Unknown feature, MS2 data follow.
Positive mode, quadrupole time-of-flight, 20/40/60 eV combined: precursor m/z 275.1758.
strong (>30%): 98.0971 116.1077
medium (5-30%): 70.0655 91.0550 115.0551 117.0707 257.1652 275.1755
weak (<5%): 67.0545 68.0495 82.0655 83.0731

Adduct [M+H]+ -> M = 275.1758 - 1.0073 = 274.1685 Da
Neutral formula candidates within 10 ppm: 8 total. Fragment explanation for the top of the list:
C9H22N8S -1.1 ppm, 52%
C16H22N2O2 +1.4 ppm, 100%
C13H23FN2O3 -2.7 ppm, 74%
C9H19FN8O +7.1 ppm, 88%
Best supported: C16H22N2O2, mass error +1.4 ppm, RDBE 7.
Subformula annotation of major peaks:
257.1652 C16H21N2O+, loss of water (H2O)
117.0707 C9H9+, loss of C7H14N2O2
116.1077 C6H14NO+, loss of C10H9NO
98.0971 C6H12N+, loss of C10H11NO2
70.0655 C4H8N+, loss of C12H15NO2
Taken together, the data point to C(=O)(NC1Cc2ccccc2C1)N(C)CC1(O)CCC1 (C16H22N2O2).
